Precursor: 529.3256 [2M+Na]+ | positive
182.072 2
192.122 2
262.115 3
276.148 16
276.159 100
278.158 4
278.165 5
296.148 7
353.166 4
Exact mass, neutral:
253.1678
Which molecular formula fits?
C14H23NO3
Can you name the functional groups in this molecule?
carboxylic acid, amide
SMILES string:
CCC(CC)(CNC(=O)C1CC=CCC1)C(=O)O
What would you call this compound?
2-{[(cyclohex-3-en-1-yl)formamido]methyl}-2-ethylbutanoic acid
MS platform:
Bruker timsTOF Pro 2
Energy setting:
60 eV
CCS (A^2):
230.0
